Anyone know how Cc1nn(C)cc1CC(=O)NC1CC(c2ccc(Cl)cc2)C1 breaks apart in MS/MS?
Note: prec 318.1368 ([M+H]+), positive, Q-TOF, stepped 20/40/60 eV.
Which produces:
**Big peaks, >30%** 109.077 318.137
**Mid-size peaks, 5-30%** 125.016 128.063 129.070 130.078 137.072 165.047 180.114
**Small peaks, <5%** 115.055
CCS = 192.1
